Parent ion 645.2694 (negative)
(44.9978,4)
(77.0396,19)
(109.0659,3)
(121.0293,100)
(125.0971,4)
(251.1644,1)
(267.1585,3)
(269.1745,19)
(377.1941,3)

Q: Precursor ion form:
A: [M+HCOO]-
Q: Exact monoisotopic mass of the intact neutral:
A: 600.2723
Q: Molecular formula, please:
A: C36H40O8
Q: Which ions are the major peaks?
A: 121.0293 C7H5O2-; 109.0659 C7H9O-; 77.0396 C6H5-; 44.9978 CHO2-
Q: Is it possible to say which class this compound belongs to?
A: Prenol lipids / Diterpenoids
Q: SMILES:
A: CC(=O)OC12CC(C)C(OC(=O)c3ccccc3)C1C=C(C)C(OC(=O)c1ccccc1)CC(=O)C(C)(C)C=CC(C)C2=O
Q: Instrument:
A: Orbitrap ID-X, MSn scans merged into one pseudo-MS2
Q: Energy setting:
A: merged NCE 15/20/40/60
